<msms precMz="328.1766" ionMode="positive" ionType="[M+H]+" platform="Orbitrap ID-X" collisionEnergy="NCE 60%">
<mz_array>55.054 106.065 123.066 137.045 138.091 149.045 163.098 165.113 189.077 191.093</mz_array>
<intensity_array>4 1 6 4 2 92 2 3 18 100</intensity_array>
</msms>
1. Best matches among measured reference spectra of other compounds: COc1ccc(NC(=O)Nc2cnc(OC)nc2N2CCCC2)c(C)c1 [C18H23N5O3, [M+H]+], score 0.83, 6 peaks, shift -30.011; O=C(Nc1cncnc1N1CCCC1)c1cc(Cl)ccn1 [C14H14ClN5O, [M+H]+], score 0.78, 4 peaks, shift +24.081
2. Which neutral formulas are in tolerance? C13H26FNO7 (0.0 ppm), C17H21N5O2 (-0.6 ppm), C17H29NOS2 (+0.8 ppm), C9H25N7O4S (+1.4 ppm); 14 CHNOPSFCl formulas within 5 ppm
3. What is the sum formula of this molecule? C17H21N5O2
4. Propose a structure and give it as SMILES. COc1ccc(C)cc1NC(=O)Nc1cnc(N2CCCC2)nc1
